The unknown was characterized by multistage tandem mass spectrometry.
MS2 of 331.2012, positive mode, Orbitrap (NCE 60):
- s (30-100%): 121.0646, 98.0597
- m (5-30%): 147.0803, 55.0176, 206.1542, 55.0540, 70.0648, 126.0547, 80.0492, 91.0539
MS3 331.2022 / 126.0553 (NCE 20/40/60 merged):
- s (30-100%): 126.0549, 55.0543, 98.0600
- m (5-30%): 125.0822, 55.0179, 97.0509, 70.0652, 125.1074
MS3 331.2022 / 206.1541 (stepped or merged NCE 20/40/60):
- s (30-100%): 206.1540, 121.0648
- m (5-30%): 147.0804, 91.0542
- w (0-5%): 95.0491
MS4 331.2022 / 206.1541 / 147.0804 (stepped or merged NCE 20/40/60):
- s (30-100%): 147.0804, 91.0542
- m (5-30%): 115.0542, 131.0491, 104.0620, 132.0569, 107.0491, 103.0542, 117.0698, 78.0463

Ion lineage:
C19H27N2O3+, minus C13H19NO gives C6H8NO2+
C19H27N2O3+, minus C6H7NO2 gives C13H20NO+, minus C3H9N gives C10H11O+
Adduct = [M+H]+
Formula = C19H26N2O3
Smiles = COc1ccc(CC2CCCN(C(=O)C3CCNC(=O)C3)C2)cc1
